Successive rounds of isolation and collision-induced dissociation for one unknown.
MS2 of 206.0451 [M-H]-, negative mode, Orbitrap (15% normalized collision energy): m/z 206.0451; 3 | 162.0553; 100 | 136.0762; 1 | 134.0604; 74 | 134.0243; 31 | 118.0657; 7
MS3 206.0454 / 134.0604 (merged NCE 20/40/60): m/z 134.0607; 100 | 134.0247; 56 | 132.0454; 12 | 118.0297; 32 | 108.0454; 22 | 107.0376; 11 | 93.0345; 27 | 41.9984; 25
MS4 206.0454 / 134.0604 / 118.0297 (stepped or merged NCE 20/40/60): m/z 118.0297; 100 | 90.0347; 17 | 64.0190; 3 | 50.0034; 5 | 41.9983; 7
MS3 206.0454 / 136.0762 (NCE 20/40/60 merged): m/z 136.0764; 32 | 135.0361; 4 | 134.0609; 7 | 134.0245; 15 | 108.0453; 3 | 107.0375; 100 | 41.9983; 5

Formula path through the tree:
C10H8NO4-, minus C2O3 gives C8H8NO-, minus CH4 gives C7H4NO-
Question: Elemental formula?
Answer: C10H9NO4
Question: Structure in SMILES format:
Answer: CC(C(=O)O)n1c(=O)oc2ccccc21
